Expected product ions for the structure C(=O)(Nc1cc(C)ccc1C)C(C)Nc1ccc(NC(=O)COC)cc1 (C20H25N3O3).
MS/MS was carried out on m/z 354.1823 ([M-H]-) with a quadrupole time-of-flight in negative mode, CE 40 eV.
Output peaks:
Major, > 30 %: 120.082, 205.099, 133.041
Moderate, 5–30 %: 178.076, 179.082, 133.077
Minor, ≤ 5 %: 174.092
Ion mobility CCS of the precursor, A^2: 202.6
